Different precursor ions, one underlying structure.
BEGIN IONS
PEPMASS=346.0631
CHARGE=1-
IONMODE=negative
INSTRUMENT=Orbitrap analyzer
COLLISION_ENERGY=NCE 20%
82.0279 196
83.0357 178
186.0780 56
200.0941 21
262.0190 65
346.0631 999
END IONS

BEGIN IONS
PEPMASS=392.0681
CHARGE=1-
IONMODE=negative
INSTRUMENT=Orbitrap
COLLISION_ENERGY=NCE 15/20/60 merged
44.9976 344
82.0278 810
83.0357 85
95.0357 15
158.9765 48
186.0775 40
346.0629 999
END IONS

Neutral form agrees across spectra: 347.0704 from 346.0631 as [M-H]-; 347.0699 from 392.0681 as [M+HCOO]-.
From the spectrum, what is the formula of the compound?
C16H15Cl2N5
Major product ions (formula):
from the [M+HCOO]- precursor, 346.0629 C16H14Cl2N5-, 83.0357 C2H3N4-, 82.0278 C2H2N4-
Suggested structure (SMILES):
Clc1cccc(Cl)c1CNc1ccc(CNc2ncn[nH]2)cc1
